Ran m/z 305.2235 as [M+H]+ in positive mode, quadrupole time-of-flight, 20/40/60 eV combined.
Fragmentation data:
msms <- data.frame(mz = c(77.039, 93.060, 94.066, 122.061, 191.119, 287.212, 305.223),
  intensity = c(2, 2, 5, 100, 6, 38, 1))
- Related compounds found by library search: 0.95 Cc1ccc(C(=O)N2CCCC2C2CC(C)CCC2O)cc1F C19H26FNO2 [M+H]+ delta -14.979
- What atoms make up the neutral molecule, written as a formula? C18H28N2O2
- Identify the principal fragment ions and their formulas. 287.212 C18H27N2O+; 191.119 C11H15N2O+; 122.061 C7H8NO+
- What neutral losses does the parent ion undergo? H2O (water) to 287.212
- Proposed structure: C1CC(C2CCCCC2(C)O)N(C(=O)c2c(C)ccn2C)C1
- Which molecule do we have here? 2-[1-(1,3-dimethyl-1H-pyrrole-2-carbonyl)pyrrolidin-2-yl]-1-methylcyclohexan-1-ol
